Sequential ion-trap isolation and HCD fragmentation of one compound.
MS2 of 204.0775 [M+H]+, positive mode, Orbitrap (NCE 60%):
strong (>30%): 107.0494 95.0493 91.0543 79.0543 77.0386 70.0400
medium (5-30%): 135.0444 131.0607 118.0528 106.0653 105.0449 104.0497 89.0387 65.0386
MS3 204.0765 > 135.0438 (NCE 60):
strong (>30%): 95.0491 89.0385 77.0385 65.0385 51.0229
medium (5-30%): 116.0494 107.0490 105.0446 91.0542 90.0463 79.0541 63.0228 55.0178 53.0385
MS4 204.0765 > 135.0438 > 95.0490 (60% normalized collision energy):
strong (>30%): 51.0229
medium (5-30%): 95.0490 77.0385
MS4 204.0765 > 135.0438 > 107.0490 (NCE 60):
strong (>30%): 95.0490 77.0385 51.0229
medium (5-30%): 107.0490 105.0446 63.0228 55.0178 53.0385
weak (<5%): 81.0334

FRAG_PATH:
C10H10N3O2+ -(C2H3N3)-> C8H7O2+ -(C2O)-> C6H7O+
C10H10N3O2+ -(C2H3N3)-> C8H7O2+ -(CO)-> C7H7O+
Formula	C10H9N3O2
Smiles	n1cnn(-c2ccc(C(=O)O)cc2C)c1
